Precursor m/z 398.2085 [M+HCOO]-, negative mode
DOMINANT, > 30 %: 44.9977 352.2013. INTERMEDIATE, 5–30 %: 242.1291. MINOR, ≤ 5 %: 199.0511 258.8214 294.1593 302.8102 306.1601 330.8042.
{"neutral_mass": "353.2103", "formula": "C21H27N3O2", "fragments": "352.2013 C21H26N3O2-, 306.1601 C19H20N3O-, 242.1291 C14H16N3O-", "rdbe": "10", "class": "Quinolines and derivatives / Aminoquinolines and derivatives", "smiles": "O=C(Nc1ccc2nc(N3CCOCC3)cc(C)c2c1)C1CCCCC1", "instrument": "Orbitrap ID-X", "collision_energy": "merged NCE 15/20/60"}
